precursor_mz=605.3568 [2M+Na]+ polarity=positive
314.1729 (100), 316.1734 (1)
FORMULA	C17H25NO3
FRAGMENTS	314.1729 C17H25NNaO3+
INSTRUMENT	Bruker timsTOF Pro 2
COLLISION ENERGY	60 eV
CCS	249.3
